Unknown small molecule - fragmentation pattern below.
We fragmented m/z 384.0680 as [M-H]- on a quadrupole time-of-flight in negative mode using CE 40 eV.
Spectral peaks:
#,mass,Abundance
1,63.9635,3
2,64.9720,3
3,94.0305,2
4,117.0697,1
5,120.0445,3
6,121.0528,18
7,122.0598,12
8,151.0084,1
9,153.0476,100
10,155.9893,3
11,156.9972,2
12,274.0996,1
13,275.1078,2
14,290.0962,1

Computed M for [M-H]-: 384.0680 + 1.0073 = 385.0753
Mass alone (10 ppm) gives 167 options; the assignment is C17H20ClNO5S, error +0.5 ppm, RDBE 8.
Consistent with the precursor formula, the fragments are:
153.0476 C9H10Cl-, loss of C8H9NO5S
122.0598 C7H8NO-, loss of C10H11ClO4S
120.0445 C7H6NO-, loss of C10H13ClO4S
63.9635 O2S-, loss of C17H19ClNO3
Q: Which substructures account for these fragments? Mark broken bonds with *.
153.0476 *C(C)(C)c1cccc(Cl)c1
This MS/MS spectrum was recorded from CC(C)(C(=O)N1CC2(C1)C(C(=O)O)CCS2(=O)=O)c1cccc(Cl)c1, which has the formula C17H20ClNO5S.
